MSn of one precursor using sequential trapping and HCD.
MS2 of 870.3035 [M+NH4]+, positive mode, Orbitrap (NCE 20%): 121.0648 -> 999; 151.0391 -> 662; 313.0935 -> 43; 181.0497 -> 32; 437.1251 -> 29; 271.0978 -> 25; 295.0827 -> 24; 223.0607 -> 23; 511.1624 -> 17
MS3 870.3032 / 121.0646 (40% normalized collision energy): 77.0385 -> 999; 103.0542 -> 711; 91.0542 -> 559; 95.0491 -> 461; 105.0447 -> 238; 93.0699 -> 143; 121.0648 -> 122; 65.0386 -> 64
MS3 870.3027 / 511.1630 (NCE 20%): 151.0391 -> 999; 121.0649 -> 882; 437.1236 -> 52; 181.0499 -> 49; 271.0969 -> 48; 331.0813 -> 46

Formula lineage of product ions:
C39H52NO21+, minus C31H43NO20 gives C8H9O+
formula: C39H48O21
class: Hydrolyzable tannins
smiles: COC(=O)C1=COC(OC2OC(CO)C(O)C(O)C2O)C(=CCOC(=O)c2ccc(OC3OC(CO)C(O)C(O)C3O)c(OC)c2)C1CC(=O)OCCc1ccc(O)cc1
